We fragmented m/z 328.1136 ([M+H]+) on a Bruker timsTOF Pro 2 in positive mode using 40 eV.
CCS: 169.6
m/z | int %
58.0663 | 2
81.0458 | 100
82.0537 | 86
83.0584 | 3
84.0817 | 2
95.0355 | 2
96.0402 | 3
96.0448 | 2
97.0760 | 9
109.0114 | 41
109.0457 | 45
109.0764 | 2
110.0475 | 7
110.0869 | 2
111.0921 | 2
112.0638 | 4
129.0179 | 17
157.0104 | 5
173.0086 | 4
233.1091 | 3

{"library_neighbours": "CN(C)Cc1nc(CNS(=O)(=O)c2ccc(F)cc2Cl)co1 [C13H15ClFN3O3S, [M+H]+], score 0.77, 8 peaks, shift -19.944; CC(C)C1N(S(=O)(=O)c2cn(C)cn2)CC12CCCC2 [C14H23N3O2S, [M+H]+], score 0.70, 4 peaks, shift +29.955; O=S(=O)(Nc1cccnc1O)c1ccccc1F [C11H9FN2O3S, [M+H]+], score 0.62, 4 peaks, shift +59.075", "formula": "C14H18FN3O3S", "smiles": "Cc1cc(F)ccc1S(=O)(=O)NCc1coc(CN(C)C)n1"}
